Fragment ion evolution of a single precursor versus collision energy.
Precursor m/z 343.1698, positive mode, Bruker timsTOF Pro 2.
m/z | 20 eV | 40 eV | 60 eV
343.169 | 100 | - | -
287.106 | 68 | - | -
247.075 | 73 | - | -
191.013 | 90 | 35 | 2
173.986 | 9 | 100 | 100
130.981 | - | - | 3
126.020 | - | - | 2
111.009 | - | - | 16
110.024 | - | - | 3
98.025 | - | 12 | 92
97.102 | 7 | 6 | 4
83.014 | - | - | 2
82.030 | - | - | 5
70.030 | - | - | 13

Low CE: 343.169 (C16H27N2O4S+) most intense. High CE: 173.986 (C5H4NO4S+) most intense.
What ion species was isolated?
[M+H]+
Major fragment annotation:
287.106 C12H19N2O4S+, 247.075 C9H15N2O4S+, 173.986 C5H4NO4S+, 70.030 C3H4NO+
Identify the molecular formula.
C16H26N2O4S
Propose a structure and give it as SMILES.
CC1CCCCC1NC(=O)c1ccc(S(=O)(=O)NC(C)(C)C)o1
What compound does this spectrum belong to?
5-(tert-butylsulfamoyl)-N-(2-methylcyclohexyl)furan-2-carboxamide
